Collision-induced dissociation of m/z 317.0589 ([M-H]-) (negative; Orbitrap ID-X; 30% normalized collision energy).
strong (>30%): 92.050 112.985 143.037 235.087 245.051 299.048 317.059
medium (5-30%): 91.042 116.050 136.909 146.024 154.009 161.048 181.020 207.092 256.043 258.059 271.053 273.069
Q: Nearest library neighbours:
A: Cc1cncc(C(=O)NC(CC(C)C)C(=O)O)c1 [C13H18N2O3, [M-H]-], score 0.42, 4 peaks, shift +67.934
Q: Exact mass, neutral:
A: 318.0674
Q: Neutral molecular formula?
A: C15H14N2O4S
Q: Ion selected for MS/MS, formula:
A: C15H13N2O4S-
Q: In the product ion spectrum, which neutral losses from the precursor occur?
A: H2O (water) to 299.048
Q: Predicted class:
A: Cinnamic acids and derivatives
Q: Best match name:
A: Belinostat
Q: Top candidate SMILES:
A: O=C(C=Cc1cccc(S(=O)(=O)Nc2ccccc2)c1)NO
